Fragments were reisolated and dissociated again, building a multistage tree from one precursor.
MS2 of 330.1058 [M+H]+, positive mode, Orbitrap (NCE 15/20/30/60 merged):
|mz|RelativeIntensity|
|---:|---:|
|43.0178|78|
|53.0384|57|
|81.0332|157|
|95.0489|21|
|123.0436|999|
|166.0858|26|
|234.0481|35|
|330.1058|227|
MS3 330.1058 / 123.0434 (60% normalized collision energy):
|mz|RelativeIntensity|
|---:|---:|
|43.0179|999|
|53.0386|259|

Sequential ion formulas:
C14H15F3N3O3+, minus C7H8F3N3O gives C7H7O2+
Formula	C14H14F3N3O3
Smiles	C(=O)(NCCn1nc(C(F)(F)F)ccc1=O)c1cc(C)oc1C
